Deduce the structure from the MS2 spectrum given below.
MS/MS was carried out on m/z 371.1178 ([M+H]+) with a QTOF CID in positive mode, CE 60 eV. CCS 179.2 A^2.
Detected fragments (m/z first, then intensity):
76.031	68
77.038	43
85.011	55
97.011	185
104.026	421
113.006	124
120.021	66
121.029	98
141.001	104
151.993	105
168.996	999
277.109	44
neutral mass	370.1100
fragments	277.109 C16H13N4O+; 168.996 C7H5O3S+; 141.001 C6H5O2S+; 113.006 C5H5OS+; 97.011 C5H5S+; 77.038 C6H5+; 76.031 C6H4+
formula	C18H18N4O3S
rdbe	12
smiles	CCS(=O)(=O)c1ccccc1C(=O)Nc1cccc(-c2n[nH]c(C)n2)c1
